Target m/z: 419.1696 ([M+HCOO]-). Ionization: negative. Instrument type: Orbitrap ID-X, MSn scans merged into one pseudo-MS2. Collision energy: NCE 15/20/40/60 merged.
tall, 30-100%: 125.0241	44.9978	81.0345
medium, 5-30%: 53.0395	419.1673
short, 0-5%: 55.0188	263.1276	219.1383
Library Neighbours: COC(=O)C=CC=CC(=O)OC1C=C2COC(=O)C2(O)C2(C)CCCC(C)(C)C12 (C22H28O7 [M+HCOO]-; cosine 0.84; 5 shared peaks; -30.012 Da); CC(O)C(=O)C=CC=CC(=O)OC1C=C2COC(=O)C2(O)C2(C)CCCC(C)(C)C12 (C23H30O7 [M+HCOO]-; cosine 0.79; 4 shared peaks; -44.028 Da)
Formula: C21H26O6
Precursor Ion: C22H27O8-
Fragments: 125.0241 C6H5O3-; 81.0345 C5H5O-; 44.9978 CHO2-
Rdbe: 9
Class: Naphthofurans
Np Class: Terpenoids > Sesquiterpenoids > Drimane sesquiterpenoids
Smiles: CC1(C)CCCC2(C)C1C(OC(=O)C=CC=CC=O)C=C1COC(=O)C12O
Name: Ustusolate e
